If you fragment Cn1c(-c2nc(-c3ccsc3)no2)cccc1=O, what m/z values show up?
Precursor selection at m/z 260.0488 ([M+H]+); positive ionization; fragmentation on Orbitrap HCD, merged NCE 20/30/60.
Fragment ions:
m/z 108.0440|100; 81.0569|96; 136.0390|93; 260.0488|84; 109.0518|32; 80.0491|19; 123.0007|9; 150.9957|4; 112.0389|4; 94.0284|3; 84.0440|3; 79.0208|2
